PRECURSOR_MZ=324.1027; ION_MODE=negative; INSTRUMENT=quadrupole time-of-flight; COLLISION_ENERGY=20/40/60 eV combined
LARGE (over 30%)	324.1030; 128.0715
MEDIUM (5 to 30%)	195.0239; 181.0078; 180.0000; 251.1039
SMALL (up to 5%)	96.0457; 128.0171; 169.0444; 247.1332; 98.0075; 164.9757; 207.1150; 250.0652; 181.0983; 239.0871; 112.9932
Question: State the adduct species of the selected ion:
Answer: [M-H]-
Question: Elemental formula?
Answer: C14H19N3O4S
Question: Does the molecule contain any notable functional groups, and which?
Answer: carboxylic acid; amide; piperidine
Question: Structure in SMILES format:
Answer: Cc1nscc1C(=O)N(C)CC(=O)N1CCC(C(=O)O)CC1
